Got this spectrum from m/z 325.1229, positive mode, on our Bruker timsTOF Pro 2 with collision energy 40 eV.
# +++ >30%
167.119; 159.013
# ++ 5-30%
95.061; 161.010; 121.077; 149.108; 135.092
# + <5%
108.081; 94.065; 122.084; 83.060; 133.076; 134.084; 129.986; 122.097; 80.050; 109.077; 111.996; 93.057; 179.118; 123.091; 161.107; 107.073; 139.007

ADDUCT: [M+H]+
FORMULA: C15H18ClFN4O
FRAGMENTS: 167.119 C9H15N2O+, 159.013 C6H5ClFN2+, 135.092 C8H11N2+, 121.077 C7H9N2+, 95.061 C5H7N2+
NAME: 5-chloro-3-fluoro-N-{[(2R,3S)-2-(1-methyl-1H-pyrazol-4-yl)oxan-3-yl]methyl}pyridin-2-amine
SMILES: n1cc(Cl)cc(F)c1NCC1CCCOC1c1cnn(C)c1
